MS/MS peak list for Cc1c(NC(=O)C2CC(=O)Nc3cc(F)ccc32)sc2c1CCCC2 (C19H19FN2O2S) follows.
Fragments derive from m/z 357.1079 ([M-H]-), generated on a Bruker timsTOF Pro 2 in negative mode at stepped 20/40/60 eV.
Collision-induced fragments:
strong (>30%): 164.0521 [C9H7FNO-] 357.1079 [C19H18FN2O2S-]
medium (5-30%): 134.0414 [C8H5FN-] 146.0413 [C9H5FN-] 162.0363 [C9H5FNO-]
weak (<5%): 136.0571 [C8H7FN-] 149.0285 [C8H4FNO-] 190.0312 [C10H5FNO2-] 313.1184 [C18H18FN2S-]
